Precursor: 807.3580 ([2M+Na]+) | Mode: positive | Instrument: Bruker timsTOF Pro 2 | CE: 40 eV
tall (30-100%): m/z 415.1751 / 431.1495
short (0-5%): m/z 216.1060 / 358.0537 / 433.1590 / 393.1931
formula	C22H24N4O3
